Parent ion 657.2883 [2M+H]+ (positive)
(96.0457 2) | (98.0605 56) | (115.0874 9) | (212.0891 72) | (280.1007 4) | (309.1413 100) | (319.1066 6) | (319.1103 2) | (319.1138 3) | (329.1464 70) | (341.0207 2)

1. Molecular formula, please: C16H19F3N2O2
2. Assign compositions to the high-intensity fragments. 309.1413 C16H19F2N2O2+, 115.0874 C5H11N2O+, 98.0605 C5H8NO+
3. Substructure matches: amide, lactam, benzene ring, trifluoromethyl
4. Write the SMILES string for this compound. CC(CC(=O)NC1CC(=O)N(C)C1)c1ccc(C(F)(F)F)cc1
5. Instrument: Bruker timsTOF Pro 2
6. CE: 40 eV
7. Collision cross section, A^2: 240.6
